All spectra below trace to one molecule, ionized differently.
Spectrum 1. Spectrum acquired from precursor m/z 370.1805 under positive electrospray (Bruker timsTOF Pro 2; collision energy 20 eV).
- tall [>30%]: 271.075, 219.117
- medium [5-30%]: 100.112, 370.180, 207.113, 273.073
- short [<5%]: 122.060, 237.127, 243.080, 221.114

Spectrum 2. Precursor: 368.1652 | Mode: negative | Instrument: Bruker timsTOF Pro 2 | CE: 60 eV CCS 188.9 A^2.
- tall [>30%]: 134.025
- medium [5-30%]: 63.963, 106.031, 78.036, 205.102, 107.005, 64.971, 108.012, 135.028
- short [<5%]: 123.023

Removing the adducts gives 369.1732 from 370.1805 as [M+H]+; 369.1725 from 368.1652 as [M-H]-.
Q: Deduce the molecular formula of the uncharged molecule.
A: C17H27N3O4S
Q: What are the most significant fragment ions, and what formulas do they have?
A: from the [M+H]+ precursor, 271.075 C11H15N2O4S+, 207.113 C11H15N2O2+, 122.060 C7H8NO+, 100.112 C6H14N+
Q: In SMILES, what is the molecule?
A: C1CCCCN(S(=O)(=O)N(CC)CC(=O)Nc2ccc(OC)cc2)C1
